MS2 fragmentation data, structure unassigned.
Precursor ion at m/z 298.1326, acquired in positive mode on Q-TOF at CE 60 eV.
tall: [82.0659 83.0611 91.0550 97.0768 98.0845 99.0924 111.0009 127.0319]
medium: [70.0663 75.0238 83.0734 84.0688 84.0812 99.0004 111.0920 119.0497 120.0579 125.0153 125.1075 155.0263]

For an [M+H]+ ion, the uncharged species has mass 298.1326 - 1.0073 = 297.1253 Da.
My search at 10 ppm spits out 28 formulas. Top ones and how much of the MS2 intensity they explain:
C12H19N5O2S -2.1 ppm, 98%
C14H20ClN3O2 +3.1 ppm, 100%
C13H20N3O3P +3.7 ppm, 100%
C10H18F3N5S +6.1 ppm, 92%
The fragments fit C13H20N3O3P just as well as C14H20ClN3O2, but the true formula is C14H20ClN3O2 (+3.1 ppm, RDBE 6).
Can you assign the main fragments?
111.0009 C6H4Cl+, loss of C8H17N3O2
99.0924 C5H11N2+, loss of C9H10ClNO2
98.0845 C5H10N2+, loss of C9H11ClNO2
97.0768 C5H9N2+, loss of C9H12ClNO2
91.0550 C7H7+, loss of C7H14ClN3O2
Give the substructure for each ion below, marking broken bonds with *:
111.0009 *c1ccc(Cl)cc1
Best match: NC(=O)CN1CCN(CCOc2ccc(Cl)cc2)CC1 [C14H20ClN3O2]
